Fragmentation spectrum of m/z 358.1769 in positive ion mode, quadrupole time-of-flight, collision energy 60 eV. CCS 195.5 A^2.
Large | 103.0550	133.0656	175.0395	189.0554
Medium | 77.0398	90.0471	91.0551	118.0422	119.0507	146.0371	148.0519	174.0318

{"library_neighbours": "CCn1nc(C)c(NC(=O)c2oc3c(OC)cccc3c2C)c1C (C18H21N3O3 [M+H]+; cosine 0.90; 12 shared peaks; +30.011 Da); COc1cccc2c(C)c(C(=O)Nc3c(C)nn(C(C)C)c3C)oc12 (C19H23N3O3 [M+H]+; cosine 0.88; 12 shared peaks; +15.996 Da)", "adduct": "[M+H]+", "formula": "C19H23N3O4", "precursor_ion": "C19H24N3O4+", "fragments": "189.0554 C11H9O3+; 175.0395 C10H7O3+; 133.0656 C9H9O+; 118.0422 C6H4N3+; 103.0550 C8H7+", "smiles": "COCCn1nc(C)c(NC(=O)c2oc3c(OC)cccc3c2C)c1C", "name": "7-methoxy-N-[1-(2-methoxyethyl)-3,5-dimethyl-1H-pyrazol-4-yl]-3-methyl-1-benzofuran-2-carboxamide"}
